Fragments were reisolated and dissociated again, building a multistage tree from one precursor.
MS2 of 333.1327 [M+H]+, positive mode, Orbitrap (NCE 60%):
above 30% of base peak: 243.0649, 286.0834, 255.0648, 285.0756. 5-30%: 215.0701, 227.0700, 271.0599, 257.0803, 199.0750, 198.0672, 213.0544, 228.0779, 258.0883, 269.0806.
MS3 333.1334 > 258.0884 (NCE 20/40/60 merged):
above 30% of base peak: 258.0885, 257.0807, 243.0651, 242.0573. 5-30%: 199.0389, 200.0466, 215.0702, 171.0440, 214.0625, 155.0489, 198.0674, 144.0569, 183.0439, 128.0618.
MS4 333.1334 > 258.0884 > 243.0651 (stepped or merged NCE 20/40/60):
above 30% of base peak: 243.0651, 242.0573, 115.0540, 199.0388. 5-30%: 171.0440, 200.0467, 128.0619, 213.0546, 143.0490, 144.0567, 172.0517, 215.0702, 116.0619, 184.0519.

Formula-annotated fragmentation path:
C18H21O6+ -(C3H7O2)-> C15H14O4+ -(CH3)-> C14H11O4+
1. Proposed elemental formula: C18H20O6
2. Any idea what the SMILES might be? COc1cc(OC)c(-c2cc(C(=O)OC)ccc2OC)c(OC)c1
